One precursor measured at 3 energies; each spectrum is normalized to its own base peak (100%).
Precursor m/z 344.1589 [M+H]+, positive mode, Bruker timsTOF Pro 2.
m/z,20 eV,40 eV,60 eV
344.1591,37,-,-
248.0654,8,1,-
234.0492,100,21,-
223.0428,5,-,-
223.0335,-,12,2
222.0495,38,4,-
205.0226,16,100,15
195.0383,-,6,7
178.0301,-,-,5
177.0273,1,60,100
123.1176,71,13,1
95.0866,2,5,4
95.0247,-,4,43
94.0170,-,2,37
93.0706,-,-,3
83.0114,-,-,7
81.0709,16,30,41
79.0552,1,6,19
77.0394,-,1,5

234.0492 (C8H7F3N3O2+) dominates at low energy and 177.0273 (C6H4F3N2O+) at high energy.
Elemental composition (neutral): C16H20F3N3O2. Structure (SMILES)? CC(C)C1N(C(=O)c2ccc(OCC(F)(F)F)nn2)CC12CCC2. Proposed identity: 1-(propan-2-yl)-2-[6-(2,2,2-trifluoroethoxy)pyridazine-3-carbonyl]-2-azaspiro[3.3]heptane.
